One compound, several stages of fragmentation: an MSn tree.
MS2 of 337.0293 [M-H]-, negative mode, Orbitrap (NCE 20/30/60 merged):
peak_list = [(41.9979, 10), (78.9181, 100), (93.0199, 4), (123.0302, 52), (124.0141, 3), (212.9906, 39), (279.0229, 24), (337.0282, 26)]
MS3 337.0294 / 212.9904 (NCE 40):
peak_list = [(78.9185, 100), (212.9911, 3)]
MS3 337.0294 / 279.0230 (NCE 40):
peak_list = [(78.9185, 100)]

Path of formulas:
C13H14BrN4O2-, minus C2H2O2 gives C11H12BrN4-
- Best-fit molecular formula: C13H15BrN4O2
- Candidate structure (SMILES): CC(C)c1ccc(OCC(=O)Nc2ncn[nH]2)c(Br)c1
